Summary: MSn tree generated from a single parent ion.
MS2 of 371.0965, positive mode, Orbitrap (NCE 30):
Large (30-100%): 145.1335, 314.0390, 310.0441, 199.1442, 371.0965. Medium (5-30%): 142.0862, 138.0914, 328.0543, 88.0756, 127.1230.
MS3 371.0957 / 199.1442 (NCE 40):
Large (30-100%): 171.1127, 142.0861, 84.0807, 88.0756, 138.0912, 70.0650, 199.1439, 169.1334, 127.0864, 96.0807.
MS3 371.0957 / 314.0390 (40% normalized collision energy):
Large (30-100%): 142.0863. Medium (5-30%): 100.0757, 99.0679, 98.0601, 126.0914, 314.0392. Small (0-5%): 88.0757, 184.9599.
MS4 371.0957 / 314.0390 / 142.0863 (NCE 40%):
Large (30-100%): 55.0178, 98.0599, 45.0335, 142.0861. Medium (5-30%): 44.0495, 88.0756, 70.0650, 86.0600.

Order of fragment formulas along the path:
C16H24BrN2O3+, minus C6H5BrO gives C10H19N2O2+
C16H24BrN2O3+, minus C3H7N gives C13H17BrNO3+, minus C6H5BrO gives C7H12NO2+
Question: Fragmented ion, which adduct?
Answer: [M+H]+
Question: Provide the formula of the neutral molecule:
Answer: C16H23BrN2O3
Question: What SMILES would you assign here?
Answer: CC1CN(C(=O)CCOc2ccccc2Br)CCN1CCO
